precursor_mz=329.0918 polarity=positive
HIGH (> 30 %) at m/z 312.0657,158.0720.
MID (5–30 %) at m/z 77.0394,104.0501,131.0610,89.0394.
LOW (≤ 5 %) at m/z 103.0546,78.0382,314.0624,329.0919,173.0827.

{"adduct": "[M+H]+", "formula": "C15H13ClN6O", "diagnostic_ions": "77.0394 = phenyl", "groups": "amide; benzene ring; pyridine; aryl chloride", "smiles": "n1cncn1-c1cccc(CNc2ncc(C(N)=O)cc2Cl)c1", "instrument": "Bruker timsTOF Pro 2", "collision_energy": "20/40/60 eV combined", "ccs": "168.1"}
